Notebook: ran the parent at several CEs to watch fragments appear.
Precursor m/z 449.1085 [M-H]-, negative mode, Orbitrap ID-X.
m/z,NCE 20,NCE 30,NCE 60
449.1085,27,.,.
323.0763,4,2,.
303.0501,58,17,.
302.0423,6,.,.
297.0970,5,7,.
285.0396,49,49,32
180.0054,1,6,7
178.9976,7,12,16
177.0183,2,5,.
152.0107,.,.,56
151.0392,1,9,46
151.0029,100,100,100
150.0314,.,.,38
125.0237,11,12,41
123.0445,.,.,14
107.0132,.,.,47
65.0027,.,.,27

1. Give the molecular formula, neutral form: C21H22O11
2. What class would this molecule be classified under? Phenylpropanoids and polyketides > Flavonoids > Flavonoid glycosides
3. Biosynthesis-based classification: Shikimates and Phenylpropanoids / Flavonoids / Dihydroflavonols
4. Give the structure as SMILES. CC1OC(OC2C(=O)c3c(O)cc(O)cc3OC2c2ccc(O)c(O)c2)C(O)C(O)C1O
